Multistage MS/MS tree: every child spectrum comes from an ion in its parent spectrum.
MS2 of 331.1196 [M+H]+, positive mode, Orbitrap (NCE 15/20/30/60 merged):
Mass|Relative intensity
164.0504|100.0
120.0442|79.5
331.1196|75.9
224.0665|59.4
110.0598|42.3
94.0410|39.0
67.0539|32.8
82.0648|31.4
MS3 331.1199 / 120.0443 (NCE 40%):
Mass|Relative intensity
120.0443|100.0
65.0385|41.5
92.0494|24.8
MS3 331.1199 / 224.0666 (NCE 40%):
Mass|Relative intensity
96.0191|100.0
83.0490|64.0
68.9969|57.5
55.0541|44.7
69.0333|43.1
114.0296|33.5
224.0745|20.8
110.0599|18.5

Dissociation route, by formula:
C16H16FN4O3+, minus C9H10FN3O2 gives C7H6NO+
{"formula": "C16H15FN4O3", "smiles": "Cc1c(F)cccc1NC(=O)c1cn(CC(O)c2ccco2)nn1"}
